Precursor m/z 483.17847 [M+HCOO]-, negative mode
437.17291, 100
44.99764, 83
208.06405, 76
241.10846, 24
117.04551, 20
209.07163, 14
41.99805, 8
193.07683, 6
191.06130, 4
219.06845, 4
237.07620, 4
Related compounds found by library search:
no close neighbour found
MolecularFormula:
C25H22N6O2
Assign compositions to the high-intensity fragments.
437.17291 C25H21N6O2-; 219.06845 C13H7N4-; 41.99805 CNO-
Characteristic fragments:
41.99805 = cyanate
Any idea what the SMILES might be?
COc1ccccc1-n1nnc(C(=O)NCCc2c[nH]c3ccccc23)c1-c1ccccn1
Which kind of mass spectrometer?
Orbitrap ID-X
CE:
NCE 15/20/60 merged
